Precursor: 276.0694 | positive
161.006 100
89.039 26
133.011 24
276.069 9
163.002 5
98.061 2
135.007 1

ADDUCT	[M+H]+
FORMULA	C14H13NO3S
SMILES	s1c(C(=O)N2CCC(C(=O)O)C2)cc2ccccc12
INSTRUMENT	Bruker timsTOF Pro 2
COLLISION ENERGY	stepped 20/40/60 eV
CCS	160.5
